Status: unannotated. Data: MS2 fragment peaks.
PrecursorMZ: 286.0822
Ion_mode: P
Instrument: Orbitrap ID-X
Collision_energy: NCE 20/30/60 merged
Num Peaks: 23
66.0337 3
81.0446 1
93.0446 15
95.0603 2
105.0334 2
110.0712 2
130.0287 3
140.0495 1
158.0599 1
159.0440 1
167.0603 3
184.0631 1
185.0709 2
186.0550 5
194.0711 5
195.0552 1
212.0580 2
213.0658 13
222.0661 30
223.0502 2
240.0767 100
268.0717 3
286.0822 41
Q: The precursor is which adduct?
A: [M+H]+
Q: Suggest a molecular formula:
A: C14H11N3O4
Q: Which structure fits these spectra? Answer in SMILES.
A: C(=O)(O)C(Cc1cnc[nH]1)N1C(=O)c2ccccc2C1=O
